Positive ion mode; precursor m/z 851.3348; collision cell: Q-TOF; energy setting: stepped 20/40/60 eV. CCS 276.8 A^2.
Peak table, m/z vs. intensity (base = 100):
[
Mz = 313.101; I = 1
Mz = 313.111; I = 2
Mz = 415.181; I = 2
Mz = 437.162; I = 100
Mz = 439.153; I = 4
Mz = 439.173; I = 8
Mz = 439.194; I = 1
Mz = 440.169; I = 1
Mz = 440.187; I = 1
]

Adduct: [2M+Na]+
Neutral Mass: 414.1726
Formula: C21H26N4O3S
